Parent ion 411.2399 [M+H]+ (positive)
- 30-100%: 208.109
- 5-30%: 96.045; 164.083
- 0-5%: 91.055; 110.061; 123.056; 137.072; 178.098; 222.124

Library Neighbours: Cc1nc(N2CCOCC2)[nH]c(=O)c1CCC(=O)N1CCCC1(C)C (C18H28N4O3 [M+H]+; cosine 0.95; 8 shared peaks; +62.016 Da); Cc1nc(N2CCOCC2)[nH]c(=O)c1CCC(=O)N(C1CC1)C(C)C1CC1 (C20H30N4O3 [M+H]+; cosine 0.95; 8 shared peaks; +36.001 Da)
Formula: C23H30N4O3
Precursor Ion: C23H31N4O3+
Fragments: 222.124 C11H16N3O2+, 208.109 C10H14N3O2+, 164.083 C8H10N3O+
Rdbe: 11
Smiles: Cc1nc(N2CCOCC2)[nH]c(=O)c1CCC(=O)NCC1(c2ccccc2)CCC1
Instrument: Bruker timsTOF Pro 2
Collision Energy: 60 eV
Ccs: 207.5
